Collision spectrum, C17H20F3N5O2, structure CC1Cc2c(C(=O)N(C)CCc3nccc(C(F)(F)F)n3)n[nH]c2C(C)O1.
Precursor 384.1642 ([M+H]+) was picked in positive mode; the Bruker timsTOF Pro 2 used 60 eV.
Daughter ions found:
mz,Relative (%)
77.0393,4
80.0503,2
105.0450,17
135.0558,100
155.0416,40
163.0482,6
175.0484,29
179.0820,47
